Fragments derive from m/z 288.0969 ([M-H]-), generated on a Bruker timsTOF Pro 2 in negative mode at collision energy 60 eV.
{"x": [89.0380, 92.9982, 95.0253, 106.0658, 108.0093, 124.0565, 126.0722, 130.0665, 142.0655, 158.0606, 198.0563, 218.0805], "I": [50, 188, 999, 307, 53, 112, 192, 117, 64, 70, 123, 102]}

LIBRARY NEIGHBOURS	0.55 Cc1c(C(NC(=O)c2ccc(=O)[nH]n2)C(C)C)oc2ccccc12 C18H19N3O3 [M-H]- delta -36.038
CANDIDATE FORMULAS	C12H14F3N3O2 (+1.3 ppm), C9H15F4N3O3 (-2.7 ppm), C10H19N5OS2 (+3.7 ppm), C18H12FN3 (+9.2 ppm); 28 CHNOPSFCl formulas within 10 ppm
FORMULA	C12H14F3N3O2
FRAGMENTS	126.0722 C7H9FN-; 124.0565 C7H7FN-; 108.0093 C5H2NO2-; 106.0658 C7H8N-; 95.0253 C4H3N2O-
SMILES	CC1(C)C(C(F)(F)F)CCN1C(=O)c1ccc(=O)[nH]n1
NAME	6-[2,2-dimethyl-3-(trifluoromethyl)pyrrolidine-1-carbonyl]-2,3-dihydropyridazin-3-one
